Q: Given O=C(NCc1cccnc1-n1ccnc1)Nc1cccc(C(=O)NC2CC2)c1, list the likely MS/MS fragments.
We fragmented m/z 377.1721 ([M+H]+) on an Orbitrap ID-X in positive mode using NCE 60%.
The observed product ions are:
65.0385 (9), 80.0494 (3), 90.0338 (3), 92.0494 (44), 107.0604 (3), 108.0444 (8), 110.0600 (52), 117.0446 (3), 119.0603 (3), 120.0444 (90), 131.0604 (33), 133.0397 (8), 135.0553 (3), 136.0393 (4), 146.0236 (22), 156.0556 (6), 157.0635 (3), 158.0713 (94), 159.0792 (5), 201.0772 (100)
